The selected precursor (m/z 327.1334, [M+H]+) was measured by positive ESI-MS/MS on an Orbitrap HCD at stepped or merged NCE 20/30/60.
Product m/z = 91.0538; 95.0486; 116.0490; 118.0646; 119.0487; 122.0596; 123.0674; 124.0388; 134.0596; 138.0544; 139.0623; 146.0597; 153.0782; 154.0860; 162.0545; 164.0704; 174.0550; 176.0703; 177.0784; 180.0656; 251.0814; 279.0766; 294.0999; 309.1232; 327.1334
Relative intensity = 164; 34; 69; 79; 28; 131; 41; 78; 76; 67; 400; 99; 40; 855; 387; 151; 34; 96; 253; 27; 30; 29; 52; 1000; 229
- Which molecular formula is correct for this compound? C18H18N2O4
- Top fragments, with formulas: 309.1232 C18H17N2O3+; 154.0860 C8H12NO2+; 139.0623 C7H9NO2+
